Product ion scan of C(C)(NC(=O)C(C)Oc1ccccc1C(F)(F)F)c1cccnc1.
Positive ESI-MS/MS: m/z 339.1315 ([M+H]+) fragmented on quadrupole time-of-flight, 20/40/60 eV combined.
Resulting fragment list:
dominant:
106.0653 [C7H8N+],121.0765 [C7H9N2+],339.1317 [C17H18F3N2O2+]
intermediate:
79.0416 [C5H5N+],80.0494 [C5H6N+],146.0606,166.0667,178.1098 [C10H14N2O+]
minor:
77.0387 [C6H5+],78.0338 [C5H4N+],104.0497 [C7H6N+],177.1028 [C10H13N2O+],319.1250 [C17H17F2N2O2+]
